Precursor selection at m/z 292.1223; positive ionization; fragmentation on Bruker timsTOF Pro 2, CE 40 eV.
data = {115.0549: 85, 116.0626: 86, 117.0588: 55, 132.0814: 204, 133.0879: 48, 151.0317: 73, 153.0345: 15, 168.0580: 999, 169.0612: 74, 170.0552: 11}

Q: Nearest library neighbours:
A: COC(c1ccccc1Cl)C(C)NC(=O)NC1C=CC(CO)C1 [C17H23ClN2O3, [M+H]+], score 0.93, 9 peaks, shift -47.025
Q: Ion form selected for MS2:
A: [M+H]+
Q: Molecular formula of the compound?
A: C15H18ClN3O
Q: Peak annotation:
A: 168.0580 C9H11ClN+; 151.0317 C9H8Cl+; 132.0814 C9H10N+; 116.0626 C9H8+; 115.0549 C9H7+
Q: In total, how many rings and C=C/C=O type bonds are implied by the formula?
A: 8
Q: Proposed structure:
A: CCC(=O)NC(C)C(c1ccccc1Cl)n1cccn1
